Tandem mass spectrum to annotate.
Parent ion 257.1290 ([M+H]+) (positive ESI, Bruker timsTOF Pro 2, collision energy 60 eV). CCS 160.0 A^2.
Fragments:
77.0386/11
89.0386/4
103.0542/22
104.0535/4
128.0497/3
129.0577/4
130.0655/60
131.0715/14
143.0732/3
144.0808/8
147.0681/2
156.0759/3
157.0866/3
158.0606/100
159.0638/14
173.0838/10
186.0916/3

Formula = C15H16N2O2
Smiles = COc1ccc2nc(C)cc(C(=O)NC3CC3)c2c1
